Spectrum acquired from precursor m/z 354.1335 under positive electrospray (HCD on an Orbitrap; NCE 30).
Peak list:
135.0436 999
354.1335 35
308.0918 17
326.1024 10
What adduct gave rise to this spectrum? [M+H]+. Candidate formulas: C20H19NO5 (-0.3 ppm), C13H25ClN3O4P (-2.5 ppm), C14H20N5O4P (+2.6 ppm); 38 CHNOPSFCl formulas within 5 ppm. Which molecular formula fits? C20H19NO5. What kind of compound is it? Benzofurans. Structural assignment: c12cc(NC(=O)c3ccccc3OC)ccc1c(C)c(C(=O)OCC)o2.
